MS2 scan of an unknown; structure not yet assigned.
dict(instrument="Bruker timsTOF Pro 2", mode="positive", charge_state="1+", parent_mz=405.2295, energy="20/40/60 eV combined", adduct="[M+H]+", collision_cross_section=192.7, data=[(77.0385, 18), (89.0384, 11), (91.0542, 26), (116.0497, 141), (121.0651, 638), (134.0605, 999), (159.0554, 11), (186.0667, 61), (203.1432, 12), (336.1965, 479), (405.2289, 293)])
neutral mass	404.2212
precursor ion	C24H29N4O2+
fragments	336.1965 C22H26NO2+; 134.0605 C8H8NO+; 121.0651 C8H9O+
diagnostic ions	91.0542 = benzyl/tropylium
formula	C24H28N4O2
rdbe	13
groups	amide, methoxy, benzene ring
smiles	c1ncnn1Cc1ccccc1C(=O)NCC1(c2ccc(OC)cc2)CCCCC1
